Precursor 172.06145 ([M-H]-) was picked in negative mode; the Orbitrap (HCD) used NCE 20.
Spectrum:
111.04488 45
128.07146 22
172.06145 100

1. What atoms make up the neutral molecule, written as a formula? C7H11NO4
2. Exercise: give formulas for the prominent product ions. 128.07146 C6H10NO2-; 111.04488 C6H7O2-
3. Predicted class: Organic acids and derivatives > Carboxylic acids and derivatives > Amino acids, peptides, and analogues
4. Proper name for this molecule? trans-ACPD
5. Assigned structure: NC1(C(=O)O)CCC(C(=O)O)C1
